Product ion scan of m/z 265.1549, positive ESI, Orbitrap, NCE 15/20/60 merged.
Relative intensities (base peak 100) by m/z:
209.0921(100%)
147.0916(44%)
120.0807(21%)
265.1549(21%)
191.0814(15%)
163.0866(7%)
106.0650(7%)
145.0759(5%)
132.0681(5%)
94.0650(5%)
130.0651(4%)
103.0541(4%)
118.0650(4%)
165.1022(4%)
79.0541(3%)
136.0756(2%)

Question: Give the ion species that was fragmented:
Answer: [M+H]+
Question: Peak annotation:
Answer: 209.0921 C10H13N2O3+, 191.0814 C10H11N2O2+, 163.0866 C9H11N2O+, 147.0916 C9H11N2+, 145.0759 C9H9N2+, 132.0681 C8H8N2+, 120.0807 C8H10N+, 106.0650 C7H8N+
Question: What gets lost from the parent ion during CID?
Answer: C4H8 (butene) to 209.0921
Question: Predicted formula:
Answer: C14H20N2O3
Question: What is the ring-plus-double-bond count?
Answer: 6
Question: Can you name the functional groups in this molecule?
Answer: alcohol; carbamate; pyridine
Question: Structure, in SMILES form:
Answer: CC(C)(C)OC(=O)N1CCc2nc(CO)ccc2C1
